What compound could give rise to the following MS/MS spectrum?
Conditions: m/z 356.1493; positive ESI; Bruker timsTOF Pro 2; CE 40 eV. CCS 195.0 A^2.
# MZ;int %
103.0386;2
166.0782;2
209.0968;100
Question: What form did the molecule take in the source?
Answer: [M+H]+
Question: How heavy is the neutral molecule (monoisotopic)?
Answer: 355.1420
Question: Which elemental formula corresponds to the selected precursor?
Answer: C20H22NO5+
Question: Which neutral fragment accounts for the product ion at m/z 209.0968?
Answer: C5H9NO4
Question: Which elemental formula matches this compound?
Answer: C20H21NO5
Question: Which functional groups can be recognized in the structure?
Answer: carboxylic acid, amide, methoxy, benzene ring
Question: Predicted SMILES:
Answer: c1c(-c2ccc(CNC(=O)C(C)(OC)C(=O)O)cc2)ccc2c1CCO2
